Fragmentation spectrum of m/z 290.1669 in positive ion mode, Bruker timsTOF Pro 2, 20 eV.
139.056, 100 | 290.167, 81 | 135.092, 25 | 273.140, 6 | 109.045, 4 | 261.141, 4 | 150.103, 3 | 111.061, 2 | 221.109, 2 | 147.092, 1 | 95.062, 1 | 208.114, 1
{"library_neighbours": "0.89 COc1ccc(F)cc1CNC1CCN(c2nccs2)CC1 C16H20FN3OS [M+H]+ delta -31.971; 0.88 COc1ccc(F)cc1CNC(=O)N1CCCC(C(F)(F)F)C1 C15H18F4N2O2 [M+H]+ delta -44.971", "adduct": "[M+H]+", "neutral_mass": "289.1590", "candidate_formulas": "C16H20FN3O (+2.0 ppm), C14H25FNO2P (-3.7 ppm), C19H19N3 (+6.0 ppm); 13 CHNOPSFCl formulas within 10 ppm", "formula": "C16H20FN3O", "diagnostic_ions": "109.045 = fluorobenzyl", "smiles": "COc1ccc(F)cc1CN1CCCC1c1cnn(C)c1", "name": "4-{1-[(5-fluoro-2-methoxyphenyl)methyl]pyrrolidin-2-yl}-1-methyl-1H-pyrazole"}
